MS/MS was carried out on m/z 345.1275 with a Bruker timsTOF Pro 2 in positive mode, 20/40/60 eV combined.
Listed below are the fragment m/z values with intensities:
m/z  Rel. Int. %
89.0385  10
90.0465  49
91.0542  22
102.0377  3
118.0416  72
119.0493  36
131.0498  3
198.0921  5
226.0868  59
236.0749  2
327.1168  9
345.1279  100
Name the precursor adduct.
[M+H]+
Assigned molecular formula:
C18H20N2O3S
Report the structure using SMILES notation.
Cc1ccc(OCc2cccc(C(=O)N3CCS(=O)CC3)c2)cn1
